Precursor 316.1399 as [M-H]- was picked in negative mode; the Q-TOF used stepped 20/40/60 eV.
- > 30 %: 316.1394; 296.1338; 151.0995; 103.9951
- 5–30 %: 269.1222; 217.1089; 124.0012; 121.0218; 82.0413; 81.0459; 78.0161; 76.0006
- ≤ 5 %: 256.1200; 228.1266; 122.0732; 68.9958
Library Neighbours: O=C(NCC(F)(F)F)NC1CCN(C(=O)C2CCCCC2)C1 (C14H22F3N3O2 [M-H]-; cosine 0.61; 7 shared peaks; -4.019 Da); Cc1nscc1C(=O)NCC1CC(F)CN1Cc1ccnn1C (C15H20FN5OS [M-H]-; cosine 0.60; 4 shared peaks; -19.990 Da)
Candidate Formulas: C10H20ClN9O (-2.4 ppm), C13H18F3N5O (+2.6 ppm), C13H26F3NS2 (+4.1 ppm), C18H23NO2S (+7.0 ppm); 31 CHNOPSFCl formulas within 10 ppm
Formula: C13H18F3N5O
Rdbe: 6
Name: 3-(4-cyclopropyl-4H-1,2,4-triazol-3-yl)-N-(2,2,2-trifluoroethyl)piperidine-1-carboxamide
Smiles: O=C(NCC(F)(F)F)N1CCCC(c2nncn2C2CC2)C1
